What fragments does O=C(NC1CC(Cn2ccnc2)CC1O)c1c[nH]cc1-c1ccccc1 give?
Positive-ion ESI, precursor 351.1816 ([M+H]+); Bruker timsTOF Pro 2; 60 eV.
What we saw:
strong (>30%): 115.055 142.066 170.061
medium (5-30%): 69.045 96.080 144.081
weak (<5%): 77.040 116.050 117.070 127.054 140.050 141.057
CCS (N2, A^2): 262.6
